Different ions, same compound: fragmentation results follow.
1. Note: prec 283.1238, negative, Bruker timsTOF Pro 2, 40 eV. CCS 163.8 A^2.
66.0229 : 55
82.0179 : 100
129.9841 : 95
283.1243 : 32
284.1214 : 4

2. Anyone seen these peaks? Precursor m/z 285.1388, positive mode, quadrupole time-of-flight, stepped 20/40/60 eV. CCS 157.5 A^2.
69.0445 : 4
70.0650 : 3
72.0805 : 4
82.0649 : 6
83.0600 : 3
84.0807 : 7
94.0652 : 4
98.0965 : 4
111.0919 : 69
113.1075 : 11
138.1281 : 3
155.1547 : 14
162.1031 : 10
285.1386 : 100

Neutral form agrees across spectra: 284.1311 from 283.1238 as [M-H]-; 284.1315 from 285.1388 as [M+H]+.
formula: C12H20N4O2S
fragments: from the [M+H]+ precursor, 155.1547 C9H19N2+, 113.1075 C6H13N2+, 111.0919 C6H11N2+, 84.0807 C5H10N+, 82.0649 C5H8N+
smiles: CC1CC(N2CCCC2)CN1S(=O)(=O)c1ncc[nH]1
